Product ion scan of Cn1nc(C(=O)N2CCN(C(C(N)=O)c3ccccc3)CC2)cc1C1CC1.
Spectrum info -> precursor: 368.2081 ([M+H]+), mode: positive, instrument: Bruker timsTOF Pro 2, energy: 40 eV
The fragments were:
30-100% | 149.0713 [C8H9N2O+]
5-30% | 106.0655 [C7H8N+] 192.1136 [C10H14N3O+] 218.1294 [C12H16N3O+] 235.1559 [C12H19N4O+] 323.1874 [C19H23N4O+]
0-5% | 134.0604 [C8H8NO+] 148.0871 [C8H10N3+] 239.1185
